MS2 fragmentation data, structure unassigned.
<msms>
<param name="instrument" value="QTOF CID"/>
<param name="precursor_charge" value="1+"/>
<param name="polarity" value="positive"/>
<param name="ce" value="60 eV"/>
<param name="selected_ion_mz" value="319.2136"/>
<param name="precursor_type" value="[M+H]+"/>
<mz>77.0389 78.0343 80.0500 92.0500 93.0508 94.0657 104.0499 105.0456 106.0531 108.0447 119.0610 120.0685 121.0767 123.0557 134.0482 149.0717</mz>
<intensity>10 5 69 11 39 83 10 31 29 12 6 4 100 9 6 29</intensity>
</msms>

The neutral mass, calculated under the [M+H]+ assumption, is 319.2136 - 1.0073 = 318.2063 Da.
Mass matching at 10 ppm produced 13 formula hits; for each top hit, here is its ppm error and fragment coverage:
C10H26N10S +0.2 ppm, 69%
C17H26N4O2 +2.3 ppm, 91%
C10H23FN10O +7.2 ppm, 75%
Chosen: C17H26N4O2. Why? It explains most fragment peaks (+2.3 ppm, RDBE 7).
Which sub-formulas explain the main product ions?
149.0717 C8H9N2O+, loss of C9H18N2O
121.0767 C7H9N2+, loss of C10H18N2O2
105.0456 C6H5N2+, loss of C11H22N2O2
94.0657 C6H8N+, loss of C11H19N3O2
80.0500 C5H6N+, loss of C12H21N3O2
Observed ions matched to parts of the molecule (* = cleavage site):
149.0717 *C(=O)c1cn(C)nc1C1CC1
121.0767 *c1cn(C)nc1C1CC1
105.0456 *c1cn(*)nc1C1CC1
80.0500 *C1CCN(*)C1C
Structure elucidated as CC1C(N2CCOCC2)CCN1C(=O)c1cn(C)nc1C1CC1; its formula is C17H26N4O2.
